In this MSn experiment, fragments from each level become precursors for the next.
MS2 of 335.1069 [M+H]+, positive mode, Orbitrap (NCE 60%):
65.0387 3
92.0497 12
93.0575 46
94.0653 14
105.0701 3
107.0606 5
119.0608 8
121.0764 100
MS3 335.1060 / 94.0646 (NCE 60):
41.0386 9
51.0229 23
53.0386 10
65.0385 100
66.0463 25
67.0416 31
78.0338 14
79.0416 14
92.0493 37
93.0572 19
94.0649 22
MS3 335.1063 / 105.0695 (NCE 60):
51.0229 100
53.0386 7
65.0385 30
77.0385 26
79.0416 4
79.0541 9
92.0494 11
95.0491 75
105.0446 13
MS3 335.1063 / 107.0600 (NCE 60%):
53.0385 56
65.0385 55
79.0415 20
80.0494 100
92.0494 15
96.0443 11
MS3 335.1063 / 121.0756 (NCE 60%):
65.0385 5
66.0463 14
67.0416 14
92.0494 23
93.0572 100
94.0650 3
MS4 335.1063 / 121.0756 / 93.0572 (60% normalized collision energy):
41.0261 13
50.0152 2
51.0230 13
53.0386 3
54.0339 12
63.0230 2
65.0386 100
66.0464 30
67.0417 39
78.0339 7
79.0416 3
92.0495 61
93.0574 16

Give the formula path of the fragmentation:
C16H19N2O4S+, minus C10H11NO4S gives C6H8N+
C16H19N2O4S+, minus C8H10N2O4S gives C8H9+
C16H19N2O4S+, minus C10H12O4S gives C6H7N2+
C16H19N2O4S+, minus C9H10O4S gives C7H9N2+, minus CH2N gives C6H7N+
1. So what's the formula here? C16H18N2O4S
2. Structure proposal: c1cccc(CC)c1S(=O)(=O)N(CC(=O)O)Cc1cccnc1
